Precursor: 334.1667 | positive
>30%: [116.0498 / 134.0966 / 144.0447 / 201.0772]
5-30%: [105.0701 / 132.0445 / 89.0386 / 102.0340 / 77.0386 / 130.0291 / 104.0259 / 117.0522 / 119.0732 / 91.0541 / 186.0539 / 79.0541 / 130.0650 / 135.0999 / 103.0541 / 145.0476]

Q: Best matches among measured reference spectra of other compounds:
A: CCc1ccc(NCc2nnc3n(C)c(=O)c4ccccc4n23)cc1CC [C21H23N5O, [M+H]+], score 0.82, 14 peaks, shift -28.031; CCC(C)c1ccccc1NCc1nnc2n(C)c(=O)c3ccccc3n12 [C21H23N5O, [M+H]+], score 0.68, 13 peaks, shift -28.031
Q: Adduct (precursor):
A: [M+H]+
Q: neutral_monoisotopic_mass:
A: 333.1590
Q: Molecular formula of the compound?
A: C19H19N5O
Q: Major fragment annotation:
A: 201.0772 C10H9N4O+, 134.0966 C9H12N+, 116.0498 C8H6N+
Q: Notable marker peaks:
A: 77.0386 = phenyl
Q: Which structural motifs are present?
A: aniline nitrogen; benzene ring; pyrimidine
Q: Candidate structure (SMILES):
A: Cc1cccc(NCc2nnc3n(C)c(=O)c4ccccc4n23)c1C
Q: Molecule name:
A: 1-{[(2,3-dimethylphenyl)amino]methyl}-4-methyl-4H,5H-[1,2,4]triazolo[4,3-a]quinazolin-5-one
Q: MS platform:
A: Bruker timsTOF Pro 2
Q: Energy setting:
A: 60 eV
Q: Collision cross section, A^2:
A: 182.9
